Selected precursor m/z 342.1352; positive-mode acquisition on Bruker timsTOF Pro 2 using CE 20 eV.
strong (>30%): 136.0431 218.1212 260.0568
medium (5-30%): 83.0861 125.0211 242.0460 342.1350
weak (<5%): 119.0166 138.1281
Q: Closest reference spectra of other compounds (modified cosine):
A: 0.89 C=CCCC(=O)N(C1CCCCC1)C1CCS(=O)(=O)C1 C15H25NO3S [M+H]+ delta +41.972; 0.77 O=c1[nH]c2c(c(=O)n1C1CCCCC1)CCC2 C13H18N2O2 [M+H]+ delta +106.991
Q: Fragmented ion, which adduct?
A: [M+H]+
Q: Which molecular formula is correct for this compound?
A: C14H22F3NO3S
Q: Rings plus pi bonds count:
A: 3
Q: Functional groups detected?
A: amide; sulfone; trifluoromethyl
Q: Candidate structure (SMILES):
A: O=C(CCC(F)(F)F)N(C1CCCCC1)C1CCS(=O)(=O)C1
